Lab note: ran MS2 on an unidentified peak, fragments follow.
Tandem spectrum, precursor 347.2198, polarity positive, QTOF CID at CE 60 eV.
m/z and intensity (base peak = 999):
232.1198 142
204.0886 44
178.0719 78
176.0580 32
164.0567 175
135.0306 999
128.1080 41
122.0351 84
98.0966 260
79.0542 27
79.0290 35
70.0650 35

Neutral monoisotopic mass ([M+H]+): 347.2198 - 1.0073 = 346.2125 Da
Elemental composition C17H26N6O2 (+2.3 ppm, RDBE 8), picked from 28 formulas within 10 ppm.
Peak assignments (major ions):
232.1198 C11H14N5O+, loss of C6H13NO
204.0886 C9H10N5O+, loss of C8H17NO
178.0719 C7H8N5O+, loss of C10H19NO
164.0567 C6H6N5O+, loss of C11H21NO
135.0306 C5H3N4O+, loss of C12H24N2O
128.1080 C7H14NO+, loss of C10H13N5O
98.0966 C6H12N+, loss of C11H15N5O2
Interpreted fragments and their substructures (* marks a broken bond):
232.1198 *CC1CCN(c2nc(=O)c3cn[nH]c3[nH]2)CC1
204.0886 *CCN(CC*)c1nc(=O)c2cn[nH]c2[nH]1
135.0306 *c1nc(=O)c2cn[nH]c2[nH]1
128.1080 *CN1CC(C)OC(C)C1
The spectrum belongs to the C17H26N6O2 compound CC1CN(CC2CCN(c3nc(=O)c4cn[nH]c4[nH]3)CC2)CC(C)O1.
